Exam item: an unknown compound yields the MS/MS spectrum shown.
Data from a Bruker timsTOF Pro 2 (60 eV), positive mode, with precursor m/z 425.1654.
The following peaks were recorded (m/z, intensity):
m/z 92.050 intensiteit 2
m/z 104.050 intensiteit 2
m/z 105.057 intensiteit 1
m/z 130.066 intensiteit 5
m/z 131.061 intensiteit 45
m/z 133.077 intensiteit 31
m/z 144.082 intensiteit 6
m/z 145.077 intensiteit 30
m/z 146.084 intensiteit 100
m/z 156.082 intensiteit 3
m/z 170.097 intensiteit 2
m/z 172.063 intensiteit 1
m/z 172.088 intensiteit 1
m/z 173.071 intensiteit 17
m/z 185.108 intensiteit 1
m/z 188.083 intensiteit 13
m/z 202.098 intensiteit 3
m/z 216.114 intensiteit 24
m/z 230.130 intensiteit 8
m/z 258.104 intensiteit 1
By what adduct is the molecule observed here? [M+H]+
Composition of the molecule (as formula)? C22H24N4O3S
Inferred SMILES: CS(=O)(=O)Cc1nc2ccccc2n1CC(=O)NCCCn1ccc2ccccc21
Name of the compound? N-[3-(1H-indol-1-yl)propyl]-2-[2-(methanesulfonylmethyl)-1H-1,3-benzodiazol-1-yl]acetamide
